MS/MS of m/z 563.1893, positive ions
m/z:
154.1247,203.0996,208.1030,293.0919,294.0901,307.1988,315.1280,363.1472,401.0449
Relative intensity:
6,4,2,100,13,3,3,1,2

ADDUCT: [2M+Na]+
FORMULA: C15H14N2O3
INSTRUMENT: Bruker timsTOF Pro 2
COLLISION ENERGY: stepped 20/40/60 eV
CCS: 237.2
